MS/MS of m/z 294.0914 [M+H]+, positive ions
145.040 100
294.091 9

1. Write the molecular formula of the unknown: C13H15N3O3S
2. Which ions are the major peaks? 145.040 C8H5N2O+
3. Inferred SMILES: c12ccccc1[nH]nc2C(=O)N1CCS(=O)(=O)C(C)C1
4. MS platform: Bruker timsTOF Pro 2
5. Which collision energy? 20 eV
6. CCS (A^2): 165.2
